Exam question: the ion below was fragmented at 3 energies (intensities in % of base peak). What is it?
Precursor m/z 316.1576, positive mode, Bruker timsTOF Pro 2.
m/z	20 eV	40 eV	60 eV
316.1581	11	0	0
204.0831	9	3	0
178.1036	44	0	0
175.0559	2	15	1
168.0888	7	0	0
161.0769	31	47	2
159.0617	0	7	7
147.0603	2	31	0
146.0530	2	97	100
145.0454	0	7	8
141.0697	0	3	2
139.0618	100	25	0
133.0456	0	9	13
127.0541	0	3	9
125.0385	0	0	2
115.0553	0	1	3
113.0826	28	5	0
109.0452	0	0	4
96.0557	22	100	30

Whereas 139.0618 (C5H7N4O+) is the most intense fragment under gentle conditions, 146.0530 (C10H7F+) prevails under harsh ones.
Adduct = [M+H]+
Fragments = 178.1036 C11H13FN+, 175.0559 C11H8FO+, 161.0769 C11H10F+, 147.0603 C10H8F+, 146.0530 C10H7F+, 139.0618 C5H7N4O+, 133.0456 C9H6F+, 113.0826 C4H9N4+
Formula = C16H18FN5O
Smiles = C(NC(=O)N1CC=C(c2ccc(F)cc2)CC1)c1ncn(C)n1
